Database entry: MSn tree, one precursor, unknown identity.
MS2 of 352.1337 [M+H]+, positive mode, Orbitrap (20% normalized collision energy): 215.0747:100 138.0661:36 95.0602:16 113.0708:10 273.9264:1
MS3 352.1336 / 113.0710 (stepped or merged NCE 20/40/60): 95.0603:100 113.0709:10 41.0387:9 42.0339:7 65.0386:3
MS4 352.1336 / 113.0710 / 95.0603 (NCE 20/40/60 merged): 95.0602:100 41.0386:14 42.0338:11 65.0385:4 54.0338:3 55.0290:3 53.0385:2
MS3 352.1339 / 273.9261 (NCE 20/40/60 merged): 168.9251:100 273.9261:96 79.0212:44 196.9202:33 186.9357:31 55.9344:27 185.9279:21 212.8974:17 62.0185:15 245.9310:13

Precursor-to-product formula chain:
C16H20ClFN5O+, minus C11H11ClFN3 gives C5H9N2O+, minus H2O gives C5H7N2+
{"formula": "C16H19ClFN5O", "smiles": "Cc1cc(CNC(=O)N2CCN(c3ccc(F)cc3Cl)CC2)n[nH]1"}
